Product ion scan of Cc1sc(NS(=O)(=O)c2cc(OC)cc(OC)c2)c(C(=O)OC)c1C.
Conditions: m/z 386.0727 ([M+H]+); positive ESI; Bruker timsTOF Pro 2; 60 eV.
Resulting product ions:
(153.0249 1.00)
(122.0369 0.35)
(125.0302 0.35)
(138.0015 0.17)
(107.0134 0.14)
(77.0394 0.10)
(98.0192 0.10)
(124.0225 0.09)
(97.0115 0.07)
(80.0505 0.06)
(92.0264 0.05)
(152.0173 0.05)
(79.0187 0.04)
(137.0603 0.04)
(110.0068 0.04)
(94.0424 0.04)
(81.0582 0.04)
(107.0499 0.03)
(120.0452 0.02)
